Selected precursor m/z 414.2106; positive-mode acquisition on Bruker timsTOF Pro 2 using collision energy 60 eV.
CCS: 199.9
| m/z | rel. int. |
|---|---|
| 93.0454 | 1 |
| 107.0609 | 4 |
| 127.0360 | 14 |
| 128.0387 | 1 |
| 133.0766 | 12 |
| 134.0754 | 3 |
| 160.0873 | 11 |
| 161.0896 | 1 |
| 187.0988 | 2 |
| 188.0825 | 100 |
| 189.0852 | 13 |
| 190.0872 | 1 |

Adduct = [M+H]+
Formula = C22H25F2N5O
Smiles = Cc1nn2c(C)cc(C)nc2c1C(=O)NC1CCN(Cc2ccc(F)c(F)c2)CC1
